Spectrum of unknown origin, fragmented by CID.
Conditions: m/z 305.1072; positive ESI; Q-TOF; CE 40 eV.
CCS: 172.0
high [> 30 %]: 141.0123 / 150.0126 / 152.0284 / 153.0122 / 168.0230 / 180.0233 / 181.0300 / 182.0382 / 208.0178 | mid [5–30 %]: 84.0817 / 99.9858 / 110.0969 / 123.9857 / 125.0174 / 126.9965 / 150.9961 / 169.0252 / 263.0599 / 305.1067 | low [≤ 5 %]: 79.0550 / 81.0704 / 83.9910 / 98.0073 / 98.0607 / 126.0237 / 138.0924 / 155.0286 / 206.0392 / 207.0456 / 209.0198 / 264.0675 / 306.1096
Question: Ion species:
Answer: [M+H]+
Question: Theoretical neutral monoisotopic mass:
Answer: 304.0994
Question: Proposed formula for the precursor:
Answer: C14H17N4O2S+
Question: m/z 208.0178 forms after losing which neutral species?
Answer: C6H11N
Question: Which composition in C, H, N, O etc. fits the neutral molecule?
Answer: C14H16N4O2S
Question: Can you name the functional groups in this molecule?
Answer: amide, pyrimidine
Question: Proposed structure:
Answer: C=CCN(CC=C)C(=O)Cn1cnc2snc(C)c2c1=O
